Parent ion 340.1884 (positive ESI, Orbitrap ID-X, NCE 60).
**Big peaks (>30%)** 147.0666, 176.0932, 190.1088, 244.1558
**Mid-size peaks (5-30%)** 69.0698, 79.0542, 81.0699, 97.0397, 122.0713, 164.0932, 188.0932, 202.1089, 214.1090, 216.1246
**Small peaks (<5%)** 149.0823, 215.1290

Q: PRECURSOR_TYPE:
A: [M+H]+
Q: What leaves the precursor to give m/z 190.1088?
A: C8H10N2O
Q: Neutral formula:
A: C17H21N7O
Q: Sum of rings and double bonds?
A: 11
Q: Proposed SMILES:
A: Cc1nc(N2CCC(Cn3cnccc3=O)CC2)c2cnn(C)c2n1
Q: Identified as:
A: 3-[(1-{1,6-dimethyl-1H-pyrazolo[3,4-d]pyrimidin-4-yl}piperidin-4-yl)methyl]-3,4-dihydropyrimidin-4-one
